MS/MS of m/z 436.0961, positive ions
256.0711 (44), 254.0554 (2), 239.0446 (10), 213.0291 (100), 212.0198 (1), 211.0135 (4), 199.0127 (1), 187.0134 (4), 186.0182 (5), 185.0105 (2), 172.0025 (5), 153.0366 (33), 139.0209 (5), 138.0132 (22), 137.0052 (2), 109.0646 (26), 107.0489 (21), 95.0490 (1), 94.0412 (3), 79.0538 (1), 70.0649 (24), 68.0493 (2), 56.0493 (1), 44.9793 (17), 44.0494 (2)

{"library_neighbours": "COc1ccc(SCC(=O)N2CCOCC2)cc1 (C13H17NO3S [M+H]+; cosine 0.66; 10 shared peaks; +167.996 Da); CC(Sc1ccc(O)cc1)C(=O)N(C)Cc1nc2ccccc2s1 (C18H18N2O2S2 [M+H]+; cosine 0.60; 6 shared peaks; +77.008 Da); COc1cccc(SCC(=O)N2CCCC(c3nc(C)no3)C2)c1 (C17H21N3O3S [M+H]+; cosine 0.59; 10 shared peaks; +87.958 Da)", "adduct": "[M+H]+", "candidate_formulas": "C20H19F2N3O2S2 (+0.3 ppm), C23H10FN7O2 (+1.9 ppm), C15H20ClF2N7S2 (+2.3 ppm); 136 CHNOPSFCl formulas within 5 ppm", "formula": "C20H19F2N3O2S2", "rdbe": "12", "groups": "amide, methoxy, thioether, benzene ring, piperazine, thiazole, aryl fluoride", "smiles": "COc1ccc(SCC(=O)N2CCN(c3nc4c(F)cc(F)cc4s3)CC2)cc1", "instrument": "Orbitrap ID-X", "collision_energy": "NCE 60"}
